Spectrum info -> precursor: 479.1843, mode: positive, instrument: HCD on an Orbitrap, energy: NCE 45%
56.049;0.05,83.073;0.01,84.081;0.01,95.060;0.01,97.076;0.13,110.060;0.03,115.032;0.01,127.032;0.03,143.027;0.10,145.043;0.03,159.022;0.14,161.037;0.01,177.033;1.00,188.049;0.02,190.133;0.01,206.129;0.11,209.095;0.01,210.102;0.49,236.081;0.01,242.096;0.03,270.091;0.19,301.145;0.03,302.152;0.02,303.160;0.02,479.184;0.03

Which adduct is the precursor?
[M+H]+
Formula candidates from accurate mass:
C14H32FN6O7PS (-1.0 ppm), C27H27F5S (+3.5 ppm), C24H26N6O3S (-3.5 ppm), C13H25F3N8O8 (+4.8 ppm); 154 CHNOPSFCl formulas within 5 ppm
MolecularFormula:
C24H26N6O3S
Fragmentation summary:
270.091 C11H16N3O3S+; 210.102 C13H12N3+; 159.022 C5H7N2O2S+; 143.027 C5H7N2OS+; 97.076 C5H9N2+; 56.049 C3H6N+
Q: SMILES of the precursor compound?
CCn1cnc(S(=O)(=O)N2CCCC(C(=O)Nc3ccc(-c4nc5ccccc5[nH]4)cc3)C2)c1
Assigned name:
N-[4-(1H-1,3-BENZODIAZOL-2-YL)PHENYL]-1-[(1-ETHYL-1H-IMIDAZOL-4-YL)SULFONYL]PIPERIDINE-3-CARBOXAMIDE
